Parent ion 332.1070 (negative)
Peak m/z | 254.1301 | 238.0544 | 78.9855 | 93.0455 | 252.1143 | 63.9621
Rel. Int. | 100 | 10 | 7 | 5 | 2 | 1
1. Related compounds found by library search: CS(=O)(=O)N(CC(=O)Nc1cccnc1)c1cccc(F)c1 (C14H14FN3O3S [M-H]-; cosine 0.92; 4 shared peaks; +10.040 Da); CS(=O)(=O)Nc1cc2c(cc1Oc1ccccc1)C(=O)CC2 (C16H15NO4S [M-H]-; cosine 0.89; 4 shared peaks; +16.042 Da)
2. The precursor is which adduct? [M-H]-
3. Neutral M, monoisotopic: 333.1147
4. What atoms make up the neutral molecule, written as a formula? C16H19N3O3S
5. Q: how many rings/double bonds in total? 9
6. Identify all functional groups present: amide; aniline nitrogen; sulfonamide; benzene ring; pyridine
7. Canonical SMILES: CS(=O)(=O)N(CC(=O)Nc1cccnc1)c1cc(C)ccc1C
8. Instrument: Orbitrap ID-X
9. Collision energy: NCE 30
